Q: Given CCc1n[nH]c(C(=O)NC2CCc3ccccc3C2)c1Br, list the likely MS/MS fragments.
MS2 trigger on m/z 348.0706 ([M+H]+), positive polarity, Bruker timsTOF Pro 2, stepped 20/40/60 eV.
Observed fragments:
strong (>30%): 91.055 [C7H7+] 131.086 [C10H11+] 200.966 [C6H6BrN2O+] 217.993 [C6H9BrN3O+] 348.071 [C16H19BrN3O+]
medium (5-30%): 116.063 [C9H8+] 129.070 [C10H9+]
weak (<5%): 115.055 [C9H7+]
CCS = 169.4
